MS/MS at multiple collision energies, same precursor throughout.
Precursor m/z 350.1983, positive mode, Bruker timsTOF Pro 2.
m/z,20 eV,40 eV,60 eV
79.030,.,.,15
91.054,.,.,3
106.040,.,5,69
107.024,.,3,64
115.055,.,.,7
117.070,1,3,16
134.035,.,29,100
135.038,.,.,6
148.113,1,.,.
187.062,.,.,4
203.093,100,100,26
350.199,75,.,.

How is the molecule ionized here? [M+H]+
Major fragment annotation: 203.093 C10H11N4O+; 117.070 C9H9+; 79.030 C4H3N2+
Give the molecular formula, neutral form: C20H23N5O
Translate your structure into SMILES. CC(C)c1nnc2ccc(NC(=O)N(C)C3CCc4ccccc43)cn12
Library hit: 1-(2,3-dihydro-1H-inden-1-yl)-1-methyl-3-[3-(propan-2-yl)-[1,2,4]triazolo[4,3-a]pyridin-6-yl]urea
